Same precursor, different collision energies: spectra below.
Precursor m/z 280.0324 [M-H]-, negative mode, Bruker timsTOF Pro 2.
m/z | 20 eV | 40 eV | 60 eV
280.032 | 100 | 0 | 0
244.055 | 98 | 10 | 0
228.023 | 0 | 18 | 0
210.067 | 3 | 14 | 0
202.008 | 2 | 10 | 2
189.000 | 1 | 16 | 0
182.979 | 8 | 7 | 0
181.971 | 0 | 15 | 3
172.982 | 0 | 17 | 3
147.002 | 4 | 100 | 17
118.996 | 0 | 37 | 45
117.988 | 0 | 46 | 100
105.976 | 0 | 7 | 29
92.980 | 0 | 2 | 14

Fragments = 244.055 C12H10N3OS-, 228.023 C11H6N3OS-, 202.008 C9H4N3OS-, 189.000 C8H3N3OS-, 181.971 C7H3ClN2S-, 172.982 C8HN2OS-, 147.002 C7H3N2S-
Formula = C12H12ClN3OS
Smiles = CC1CC1NC(=O)c1c[nH]nc1-c1ccc(Cl)s1
